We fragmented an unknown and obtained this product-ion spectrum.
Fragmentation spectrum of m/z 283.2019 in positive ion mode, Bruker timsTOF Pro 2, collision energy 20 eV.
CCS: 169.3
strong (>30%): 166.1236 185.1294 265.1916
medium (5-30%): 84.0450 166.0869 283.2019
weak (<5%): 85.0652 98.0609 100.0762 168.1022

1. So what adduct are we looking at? [M+H]+
2. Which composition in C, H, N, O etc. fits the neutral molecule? C15H26N2O3
3. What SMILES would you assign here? O=C1CCC(NCC2(O)CCCC2)C(C2CCCO2)N1
